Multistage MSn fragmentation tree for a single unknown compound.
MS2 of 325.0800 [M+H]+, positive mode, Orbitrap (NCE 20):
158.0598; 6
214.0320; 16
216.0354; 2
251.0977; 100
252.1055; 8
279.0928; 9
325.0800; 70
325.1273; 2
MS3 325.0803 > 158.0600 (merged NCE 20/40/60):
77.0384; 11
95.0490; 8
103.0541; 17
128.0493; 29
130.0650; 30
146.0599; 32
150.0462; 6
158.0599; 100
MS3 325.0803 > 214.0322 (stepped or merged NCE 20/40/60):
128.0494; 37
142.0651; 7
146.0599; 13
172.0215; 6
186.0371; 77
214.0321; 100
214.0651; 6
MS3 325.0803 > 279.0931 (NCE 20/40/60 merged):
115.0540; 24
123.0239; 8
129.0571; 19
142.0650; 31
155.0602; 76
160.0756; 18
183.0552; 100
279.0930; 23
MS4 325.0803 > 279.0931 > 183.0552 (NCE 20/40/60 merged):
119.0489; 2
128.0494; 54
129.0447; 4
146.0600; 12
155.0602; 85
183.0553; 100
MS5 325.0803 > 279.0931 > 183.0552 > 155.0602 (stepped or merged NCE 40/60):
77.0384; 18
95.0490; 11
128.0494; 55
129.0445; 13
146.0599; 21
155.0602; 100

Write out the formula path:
C18H14FN2OS+ -(C6H6FN)-> C12H8NOS+
C18H14FN2OS+ -(CH2S)-> C17H12FN2O+ -(C6H5F)-> C11H7N2O+ -(CO)-> C10H7N2+
From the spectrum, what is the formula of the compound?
C18H13FN2OS
In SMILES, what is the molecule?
O=C1CSC(c2ccc3ccccc3n2)N1c1ccc(F)cc1
